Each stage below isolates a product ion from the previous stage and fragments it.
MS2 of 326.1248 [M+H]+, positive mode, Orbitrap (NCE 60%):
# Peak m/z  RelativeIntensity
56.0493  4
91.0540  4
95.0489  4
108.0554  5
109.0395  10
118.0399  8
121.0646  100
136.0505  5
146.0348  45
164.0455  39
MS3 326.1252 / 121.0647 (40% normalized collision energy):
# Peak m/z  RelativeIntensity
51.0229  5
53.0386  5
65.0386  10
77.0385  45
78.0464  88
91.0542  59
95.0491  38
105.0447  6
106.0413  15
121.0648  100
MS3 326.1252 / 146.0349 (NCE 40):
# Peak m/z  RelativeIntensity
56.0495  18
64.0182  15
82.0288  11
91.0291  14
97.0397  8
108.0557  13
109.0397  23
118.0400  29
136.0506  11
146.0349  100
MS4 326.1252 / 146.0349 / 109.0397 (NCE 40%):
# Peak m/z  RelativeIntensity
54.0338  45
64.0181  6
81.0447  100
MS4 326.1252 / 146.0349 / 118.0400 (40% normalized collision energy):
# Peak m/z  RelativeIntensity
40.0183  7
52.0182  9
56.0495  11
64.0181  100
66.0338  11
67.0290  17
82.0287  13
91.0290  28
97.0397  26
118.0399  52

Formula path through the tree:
C16H16N5O3+, minus C8H7N5O2 gives C8H9O+
C16H16N5O3+, minus C9H12N2O2 gives C7H4N3O+, minus CO gives C6H4N3+
FORMULA: C16H15N5O3
SMILES: COc1ccc(CNC(=O)c2ccnc3c(C(N)=O)cnn23)cc1
